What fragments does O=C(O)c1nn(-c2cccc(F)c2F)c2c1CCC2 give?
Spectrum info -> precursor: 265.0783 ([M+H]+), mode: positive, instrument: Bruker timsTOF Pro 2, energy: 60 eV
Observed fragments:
203.055 [7],
191.042 [5],
176.033 [5],
166.048 [3],
164.031 [5],
153.039 [100],
152.032 [23],
151.036 [13],
144.025 [4],
141.027 [13],
140.031 [9],
126.028 [23],
125.021 [11],
113.020 [86],
112.013 [5],
107.030 [3]
CCS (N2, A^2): 154.7
